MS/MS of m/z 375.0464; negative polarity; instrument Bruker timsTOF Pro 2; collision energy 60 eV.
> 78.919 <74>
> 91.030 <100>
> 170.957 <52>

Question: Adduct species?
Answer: [M-H]-
Question: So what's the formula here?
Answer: C16H17BrN4O2
Question: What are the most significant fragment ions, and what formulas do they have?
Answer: 170.957 C5H4BrN2-; 91.030 C5H3N2-; 78.919 Br-
Question: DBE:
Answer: 10
Question: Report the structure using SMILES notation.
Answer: COc1ccc(C(NC(=O)Nc2ccncc2Br)C2CC2)cn1
